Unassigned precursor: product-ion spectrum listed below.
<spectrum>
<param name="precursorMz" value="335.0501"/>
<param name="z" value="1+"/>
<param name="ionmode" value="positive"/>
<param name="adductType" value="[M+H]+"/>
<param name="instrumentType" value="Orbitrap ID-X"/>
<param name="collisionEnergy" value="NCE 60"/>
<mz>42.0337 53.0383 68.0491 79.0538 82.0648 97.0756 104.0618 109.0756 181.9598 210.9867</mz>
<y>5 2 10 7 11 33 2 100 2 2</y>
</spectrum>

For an [M+H]+ ion, the uncharged species has mass 335.0501 - 1.0073 = 334.0428 Da.
Allowing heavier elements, C14H15BrN4O fits at -0.3 ppm (RDBE 9).
Working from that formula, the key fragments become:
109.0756 C6H9N2+, loss of C8H7BrN2O
97.0756 C5H9N2+, loss of C9H7BrN2O
79.0538 C6H7+, loss of C8H9BrN4O
42.0337 C2H4N+, loss of C12H12BrN3O
Substructures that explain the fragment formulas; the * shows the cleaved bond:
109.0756 *Cn1nc(C)cc1C
97.0756 *n1nc(C)cc1C
79.0538 *c1cccc(*)c1
Which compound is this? N'-(3-bromobenzylidene)-2-(3,5-dimethyl-1H-pyrazol-1-yl)acetohydrazide, C14H15BrN4O, SMILES Cc1cc(C)n(CC(=O)NN=Cc2cccc(Br)c2)n1.
